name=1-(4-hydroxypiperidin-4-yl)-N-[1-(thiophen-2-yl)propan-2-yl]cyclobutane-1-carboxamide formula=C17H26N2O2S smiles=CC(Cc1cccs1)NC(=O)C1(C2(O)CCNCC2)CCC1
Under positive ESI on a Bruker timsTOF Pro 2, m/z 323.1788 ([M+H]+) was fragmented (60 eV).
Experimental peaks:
136.1131   6 (C9H14N+)
125.0427   17 (C7H9S+)
124.1124   2 (C8H14N+)
109.1021   3 (C8H13+)
108.0816   23 (C7H10N+)
107.0866   7 (C8H11+)
105.0710   3 (C8H9+)
97.0114   100 (C5H5S+)
96.0819   2 (C6H10N+)
93.0582   2 (C6H7N+)
91.0550   17 (C7H7+)
81.0707   10 (C6H9+)
80.0503   3 (C5H6N+)
79.0551   12 (C6H7+)
77.0396   7 (C6H5+)
Collision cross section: 175.9
